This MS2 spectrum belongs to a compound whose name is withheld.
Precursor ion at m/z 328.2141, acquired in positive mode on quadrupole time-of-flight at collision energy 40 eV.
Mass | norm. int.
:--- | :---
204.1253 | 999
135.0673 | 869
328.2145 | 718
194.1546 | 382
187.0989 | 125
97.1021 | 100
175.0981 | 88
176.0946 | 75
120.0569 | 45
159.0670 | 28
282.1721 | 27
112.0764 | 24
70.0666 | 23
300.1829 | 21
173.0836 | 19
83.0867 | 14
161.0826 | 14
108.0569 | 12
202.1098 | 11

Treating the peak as [M+H]+ leaves a neutral of 328.2141 - 1.0073 = 327.2068 Da.
At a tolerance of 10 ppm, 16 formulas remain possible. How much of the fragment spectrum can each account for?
C15H26FN5O2 -0.7 ppm, 95%
C16H30N3O2P -2.3 ppm, 100%
C18H25N5O +2.8 ppm, 100%
C17H30ClN3O -2.8 ppm, 100%
Result: C18H25N5O (+2.8 ppm, RDBE 9). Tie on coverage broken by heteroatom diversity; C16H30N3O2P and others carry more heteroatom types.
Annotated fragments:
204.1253 C10H14N5+, loss of C8H12O
194.1546 C12H20NO+, loss of C6H6N4
187.0989 C10H11N4+, loss of C8H15NO
176.0946 C8H10N5+, loss of C10H16O
175.0981 C9H11N4+, loss of C9H15NO
135.0673 C6H7N4+, loss of C12H19NO
120.0569 C6H6N3+, loss of C12H20N2O
97.1021 C7H13+, loss of C11H13N5O
Substructure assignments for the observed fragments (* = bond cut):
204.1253 *N1CCC(Nc2ccc3nccn3n2)C1
194.1546 *C1CCN(C(=O)CC2CCCCC2)C1
187.0989 *CCC(C*)Nc1ccc2nccn2n1
135.0673 *Nc1ccc2nccn2n1
Structure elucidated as n1ccn2nc(NC3CCN(C(=O)CC4CCCCC4)C3)ccc12; its formula is C18H25N5O.
